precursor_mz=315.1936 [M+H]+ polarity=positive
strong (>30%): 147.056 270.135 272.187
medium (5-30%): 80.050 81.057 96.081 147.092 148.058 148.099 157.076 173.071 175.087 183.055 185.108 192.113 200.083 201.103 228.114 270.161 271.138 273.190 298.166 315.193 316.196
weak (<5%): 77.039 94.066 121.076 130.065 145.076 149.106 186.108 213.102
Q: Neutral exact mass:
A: 314.1855
Q: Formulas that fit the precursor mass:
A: C8H24ClFN10 (+1.7 ppm), C16H22N6O (+2.6 ppm), C13H26N6OS (-8.1 ppm); 23 CHNOPSFCl formulas within 10 ppm
Q: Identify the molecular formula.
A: C16H22N6O
Q: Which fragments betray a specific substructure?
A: 77.039 = phenyl
Q: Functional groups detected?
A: aniline nitrogen; urea; benzene ring
Q: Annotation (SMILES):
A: C(N)(=O)N1CCCc2ccc(NCc3cn(C(C)C)nn3)cc21
Q: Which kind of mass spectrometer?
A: Bruker timsTOF Pro 2
Q: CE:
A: stepped 20/40/60 eV
Q: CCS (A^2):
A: 174.3
